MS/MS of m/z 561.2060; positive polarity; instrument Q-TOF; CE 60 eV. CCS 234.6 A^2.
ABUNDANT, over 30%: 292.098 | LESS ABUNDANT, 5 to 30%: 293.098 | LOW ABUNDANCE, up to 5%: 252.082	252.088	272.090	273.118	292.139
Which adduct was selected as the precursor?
[2M+Na]+
Identify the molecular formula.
C11H13F2N5O
What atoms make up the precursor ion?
C22H26F4N10NaO2+
Top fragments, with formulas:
292.098 C11H13F2N5NaO+
